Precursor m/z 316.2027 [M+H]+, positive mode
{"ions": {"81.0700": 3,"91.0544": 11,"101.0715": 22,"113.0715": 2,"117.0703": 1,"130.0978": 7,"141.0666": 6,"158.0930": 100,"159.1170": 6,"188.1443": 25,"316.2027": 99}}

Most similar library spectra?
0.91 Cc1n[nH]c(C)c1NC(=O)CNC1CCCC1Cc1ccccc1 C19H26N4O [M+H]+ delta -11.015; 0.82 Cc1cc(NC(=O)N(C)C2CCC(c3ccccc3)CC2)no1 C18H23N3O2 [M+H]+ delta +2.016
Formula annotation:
C18H25N3O2
Deduce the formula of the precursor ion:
C18H26N3O2+
Annotate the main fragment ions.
188.1443 C13H18N+; 158.0930 C6H12N3O2+; 130.0978 C5H12N3O+; 101.0715 C4H9N2O+; 91.0544 C7H7+
Telltale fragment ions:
91.0544 = benzyl/tropylium
Identify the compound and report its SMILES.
O=C1CN(C(=O)CNC2CCCC2Cc2ccccc2)CCN1
What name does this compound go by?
4-{2-[(2-benzylcyclopentyl)amino]acetyl}piperazin-2-one
Which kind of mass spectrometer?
Bruker timsTOF Pro 2
Which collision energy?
20 eV
CCS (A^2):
177.3
